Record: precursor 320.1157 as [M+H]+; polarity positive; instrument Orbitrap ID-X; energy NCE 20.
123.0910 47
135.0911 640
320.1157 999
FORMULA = C16H18ClN3O2
SMILES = O=C(COc1ccc(Cl)cc1)NCc1cnn2c1CCCC2
